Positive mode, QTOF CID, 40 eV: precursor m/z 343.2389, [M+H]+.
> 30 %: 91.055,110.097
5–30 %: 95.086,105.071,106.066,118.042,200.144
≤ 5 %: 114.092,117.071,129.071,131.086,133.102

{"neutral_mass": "342.2307", "precursor_ion": "C21H31N2O2+", "fragments": "200.144 C14H18N+, 118.042 C8H6O+, 117.071 C9H9+, 114.092 C6H12NO+, 110.097 C7H12N+, 106.066 C7H8N+, 95.086 C7H11+, 91.055 C7H7+", "diagnostic_ions": "91.055 = benzyl/tropylium", "formula": "C21H30N2O2", "rdbe": "8", "groups": "amide, tertiary amine, benzene ring, morpholine", "smiles": "CC1CN(Cc2ccc(C(=O)NC(C3CC3)C3CC3)cc2)CC(C)O1", "name": "N-(dicyclopropylmethyl)-4-[(2,6-dimethylmorpholin-4-yl)methyl]benzamide"}
